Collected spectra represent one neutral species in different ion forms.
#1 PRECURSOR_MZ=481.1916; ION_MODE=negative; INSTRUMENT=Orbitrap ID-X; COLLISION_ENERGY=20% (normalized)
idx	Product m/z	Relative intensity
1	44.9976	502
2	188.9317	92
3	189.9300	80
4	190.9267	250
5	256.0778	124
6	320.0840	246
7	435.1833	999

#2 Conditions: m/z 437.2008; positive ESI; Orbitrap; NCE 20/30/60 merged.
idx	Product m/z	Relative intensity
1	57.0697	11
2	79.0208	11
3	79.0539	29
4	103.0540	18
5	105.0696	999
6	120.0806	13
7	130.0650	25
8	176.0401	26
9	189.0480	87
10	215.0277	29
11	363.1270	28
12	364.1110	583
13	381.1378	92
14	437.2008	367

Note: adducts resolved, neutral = 436.1934 from 481.1916 as [M+HCOO]-, 436.1935 from 437.2008 as [M+H]+.
formula	C24H28N4O2S
fragments	from the [M+H]+ precursor, 381.1378 C20H21N4O2S+, 364.1110 C20H18N3O2S+, 189.0480 C10H9N2S+, 105.0696 C8H9+
smiles	Cc1ccc(CNC(=O)c2ccc(-n3ccnc3SCC(=O)NC(C)(C)C)cc2)cc1
